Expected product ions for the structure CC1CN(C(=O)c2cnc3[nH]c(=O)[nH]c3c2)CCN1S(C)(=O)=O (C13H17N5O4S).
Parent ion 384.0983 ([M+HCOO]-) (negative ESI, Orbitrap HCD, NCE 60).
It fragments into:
m/z	93.9964	120.0121	134.0356	147.0434	187.0260	189.0415	201.0419	202.0495	203.0571	217.0728	244.0838	258.0996	260.1153	338.0936
Abundance	2	2	6	3	4	5	2	4	5	8	3	100	5	6
